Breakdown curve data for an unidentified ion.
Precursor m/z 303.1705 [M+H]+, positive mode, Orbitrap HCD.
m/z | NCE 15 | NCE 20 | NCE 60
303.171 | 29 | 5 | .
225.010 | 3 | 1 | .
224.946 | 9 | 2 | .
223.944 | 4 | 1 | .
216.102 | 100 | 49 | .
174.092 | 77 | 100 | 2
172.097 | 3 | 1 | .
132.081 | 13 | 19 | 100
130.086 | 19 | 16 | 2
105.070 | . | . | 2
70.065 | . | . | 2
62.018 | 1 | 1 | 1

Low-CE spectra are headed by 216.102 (C13H14NO2+); high-CE spectra are headed by 132.081 (C9H10N+).
FRAGMENTS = 216.102 C13H14NO2+, 174.092 C11H12NO+, 132.081 C9H10N+, 130.086 C6H12NO2+
FORMULA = C17H22N2O3
SMILES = CC(=O)N1CCc2ccccc2C1CC(=O)N1CC(C)(O)C1
